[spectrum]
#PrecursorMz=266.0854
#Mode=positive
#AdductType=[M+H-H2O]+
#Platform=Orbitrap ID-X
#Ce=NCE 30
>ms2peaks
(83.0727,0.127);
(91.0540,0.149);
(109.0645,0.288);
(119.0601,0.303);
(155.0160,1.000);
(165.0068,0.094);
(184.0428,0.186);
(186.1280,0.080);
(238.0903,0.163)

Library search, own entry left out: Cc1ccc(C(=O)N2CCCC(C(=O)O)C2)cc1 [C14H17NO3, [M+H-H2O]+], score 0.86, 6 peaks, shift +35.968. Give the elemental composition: C13H17NO4S. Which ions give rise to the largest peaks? 238.0903 C12H16NO2S+; 184.0428 C8H10NO2S+; 155.0160 C7H7O2S+; 91.0540 C7H7+; 83.0727 C5H9N+. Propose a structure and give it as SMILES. Cc1ccc(S(=O)(=O)N2CCCC(C(=O)O)C2)cc1.
